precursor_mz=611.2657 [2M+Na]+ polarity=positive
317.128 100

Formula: C15H19FN2O3
Fragments: 317.128 C15H19FN2NaO3+
Instrument: Bruker timsTOF Pro 2
Collision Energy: 20 eV
Ccs: 237.5
